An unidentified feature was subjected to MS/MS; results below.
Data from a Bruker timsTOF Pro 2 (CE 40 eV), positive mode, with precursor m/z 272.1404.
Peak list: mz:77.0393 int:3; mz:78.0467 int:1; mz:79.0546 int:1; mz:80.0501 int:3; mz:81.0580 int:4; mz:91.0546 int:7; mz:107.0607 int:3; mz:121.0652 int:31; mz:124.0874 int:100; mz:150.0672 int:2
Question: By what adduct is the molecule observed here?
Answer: [M+H]+
Question: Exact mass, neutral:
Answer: 271.1321
Question: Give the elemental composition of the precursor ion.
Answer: C15H18N3O2+
Question: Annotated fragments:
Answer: 124.0874 C6H10N3+, 121.0652 C8H9O+, 91.0546 C7H7+
Question: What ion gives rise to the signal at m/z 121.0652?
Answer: C8H9O+
Question: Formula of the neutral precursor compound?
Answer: C15H17N3O2
Question: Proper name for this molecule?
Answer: N-(5,6-dimethylpyridazin-3-yl)-2-(3-methoxyphenyl)acetamide
Question: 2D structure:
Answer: COc1cccc(CC(=O)Nc2cc(C)c(C)nn2)c1
